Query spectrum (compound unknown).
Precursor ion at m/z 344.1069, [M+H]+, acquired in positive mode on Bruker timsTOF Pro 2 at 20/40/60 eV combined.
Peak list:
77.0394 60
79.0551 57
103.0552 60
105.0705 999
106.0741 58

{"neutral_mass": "343.0991", "precursor_ion": "C17H18N3O3S+", "fragments": "105.0705 C8H9+, 103.0552 C8H7+, 79.0551 C6H7+, 77.0394 C6H5+", "formula": "C17H17N3O3S", "smiles": "Cc1ccccc1CN(C)C(=O)Cn1nc(-c2cccs2)oc1=O"}
